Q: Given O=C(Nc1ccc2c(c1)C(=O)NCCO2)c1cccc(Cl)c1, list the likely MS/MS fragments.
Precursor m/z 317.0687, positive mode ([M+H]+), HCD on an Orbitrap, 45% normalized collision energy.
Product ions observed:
(138.9949 1.00) <C7H4ClO+>
(70.0288 0.12) <C3H4NO+>
(317.0708 0.09) <C16H14ClN2O3+>
(274.0281 0.07) <C14H9ClNO3+>
(299.0600 0.05) <C16H12ClN2O2+>
(248.0486 0.04) <C13H11ClNO2+>
(272.0492 0.03) <C15H11ClNO2+>
(247.0407 0.03) <C16H7O3+>
(129.0105 0.02)
(42.0339 0.02) <C2H4N+>
